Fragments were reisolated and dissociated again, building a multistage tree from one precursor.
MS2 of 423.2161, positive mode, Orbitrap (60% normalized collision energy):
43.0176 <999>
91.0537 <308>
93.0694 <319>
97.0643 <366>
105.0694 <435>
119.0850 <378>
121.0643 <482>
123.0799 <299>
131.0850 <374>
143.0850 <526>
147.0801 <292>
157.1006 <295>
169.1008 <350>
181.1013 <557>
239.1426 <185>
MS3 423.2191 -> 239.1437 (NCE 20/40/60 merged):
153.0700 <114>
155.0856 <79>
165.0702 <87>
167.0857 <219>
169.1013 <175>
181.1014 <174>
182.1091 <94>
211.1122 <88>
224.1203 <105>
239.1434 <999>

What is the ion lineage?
C23H32FO6+ -(C9H12O4)-> C14H20FO2+
1. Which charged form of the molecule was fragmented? [M+H]+
2. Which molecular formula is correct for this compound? C23H31FO6
3. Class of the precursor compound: Steroids and steroid derivatives / Pregnane steroids
4. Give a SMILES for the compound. CC(=O)OCC(=O)C1(O)CCC2C3CCC4=CC(=O)CCC4(C)C3(F)C(O)CC21C
5. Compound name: Fludrocortisone acetate
